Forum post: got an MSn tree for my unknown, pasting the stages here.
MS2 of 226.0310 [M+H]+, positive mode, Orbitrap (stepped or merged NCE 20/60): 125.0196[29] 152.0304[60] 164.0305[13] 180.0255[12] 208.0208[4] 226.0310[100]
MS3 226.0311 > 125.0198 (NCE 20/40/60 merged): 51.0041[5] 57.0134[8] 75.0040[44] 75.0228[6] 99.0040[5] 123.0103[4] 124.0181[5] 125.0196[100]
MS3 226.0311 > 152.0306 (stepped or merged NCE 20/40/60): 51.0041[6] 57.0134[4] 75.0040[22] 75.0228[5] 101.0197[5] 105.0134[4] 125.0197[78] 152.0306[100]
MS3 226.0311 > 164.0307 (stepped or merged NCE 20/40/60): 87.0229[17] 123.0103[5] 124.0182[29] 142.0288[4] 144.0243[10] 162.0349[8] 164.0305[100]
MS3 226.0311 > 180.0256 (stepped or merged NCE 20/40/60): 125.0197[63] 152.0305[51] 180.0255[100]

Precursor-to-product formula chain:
C10H6F2NO3+ -(C2H2O3)-> C8H4F2N+
C10H6F2NO3+ -(CH2O3)-> C9H4F2N+
C10H6F2NO3+ -(CH2O2)-> C9H4F2NO+
1. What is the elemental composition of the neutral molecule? C10H5F2NO3
2. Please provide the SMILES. O=C(O)c1c[nH]c2cc(F)c(F)cc2c1=O
